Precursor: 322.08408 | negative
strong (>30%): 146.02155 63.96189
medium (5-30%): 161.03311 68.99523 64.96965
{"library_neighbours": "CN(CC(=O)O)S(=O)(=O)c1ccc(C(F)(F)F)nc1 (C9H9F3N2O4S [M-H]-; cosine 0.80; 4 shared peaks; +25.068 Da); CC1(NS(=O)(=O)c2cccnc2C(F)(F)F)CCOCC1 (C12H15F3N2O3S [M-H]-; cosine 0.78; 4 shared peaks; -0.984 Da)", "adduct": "[M-H]-", "formula": "C12H16F3N3O2S", "smiles": "CN1CCC(NS(=O)(=O)c2cccnc2C(F)(F)F)CC1", "instrument": "Orbitrap ID-X", "collision_energy": "NCE 60"}
